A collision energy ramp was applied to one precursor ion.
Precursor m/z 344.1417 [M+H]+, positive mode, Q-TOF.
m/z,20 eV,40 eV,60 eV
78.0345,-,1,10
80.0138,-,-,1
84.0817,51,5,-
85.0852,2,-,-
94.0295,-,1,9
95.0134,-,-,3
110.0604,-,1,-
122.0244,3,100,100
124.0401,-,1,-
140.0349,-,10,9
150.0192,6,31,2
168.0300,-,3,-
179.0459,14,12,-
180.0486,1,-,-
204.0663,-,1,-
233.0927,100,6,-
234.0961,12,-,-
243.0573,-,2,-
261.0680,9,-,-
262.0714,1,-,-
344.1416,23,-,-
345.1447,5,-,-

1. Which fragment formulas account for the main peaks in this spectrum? 233.0927 C12H13N2O3+; 179.0459 C8H7N2O3+; 150.0192 C7H4NO3+; 84.0817 C5H10N+
2. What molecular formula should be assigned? C18H18FN3O3
3. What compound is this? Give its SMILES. O=C(O)c1ccc(C(=O)N2CCC(Nc3ccc(F)cc3)CC2)nc1
4. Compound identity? 6-{4-[(4-fluorophenyl)amino]piperidine-1-carbonyl}pyridine-3-carboxylic acid
